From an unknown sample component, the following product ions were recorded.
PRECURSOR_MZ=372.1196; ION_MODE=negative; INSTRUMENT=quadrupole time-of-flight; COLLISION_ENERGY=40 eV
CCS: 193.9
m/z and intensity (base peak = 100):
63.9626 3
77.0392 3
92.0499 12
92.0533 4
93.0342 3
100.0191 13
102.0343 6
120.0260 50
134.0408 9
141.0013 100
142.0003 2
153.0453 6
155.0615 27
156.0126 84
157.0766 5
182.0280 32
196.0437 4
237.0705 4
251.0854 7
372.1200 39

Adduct [M-H]- -> M = 372.1196 + 1.0073 = 373.1269 Da
Elemental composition C19H20FN3O2S (+2.3 ppm, RDBE 11), picked from 105 formulas within 10 ppm.
MS2 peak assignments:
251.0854 C12H15N2O2S-, loss of C7H4FN
182.0280 C8H8NO2S-, loss of C11H11FN2
156.0126 C6H6NO2S-, loss of C13H13FN2
155.0615 C10H7N2-, loss of C9H12FNO2S
141.0013 C6H5O2S-, loss of C13H14FN3
134.0408 C8H5FN-, loss of C11H14N2O2S
120.0260 C7H3FN-, loss of C12H16N2O2S
100.0191 C7H2N-, loss of C12H17FN2O2S
92.0499 C6H6N-, loss of C13H13FN2O2S
Portions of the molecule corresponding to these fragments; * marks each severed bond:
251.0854 *CN1CCC(NS(=O)(=O)c2ccccc2)CC1
156.0126 *NS(=O)(=O)c1ccccc1
141.0013 *S(=O)(=O)c1ccccc1
134.0408 *Cc1ccc(C#N)cc1F
Formula C19H20FN3O2S - structure Fc1cc(C#N)ccc1CN1CCC(NS(=O)(=O)c2ccccc2)CC1.
